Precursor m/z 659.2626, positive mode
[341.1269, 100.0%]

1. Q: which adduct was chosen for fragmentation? [2M+Na]+
2. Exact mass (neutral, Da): 318.1368
3. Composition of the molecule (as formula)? C20H18N2O2
4. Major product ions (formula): 341.1269 C20H18N2NaO2+
5. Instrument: Bruker timsTOF Pro 2
6. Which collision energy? stepped 20/40/60 eV
7. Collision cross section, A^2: 257.5
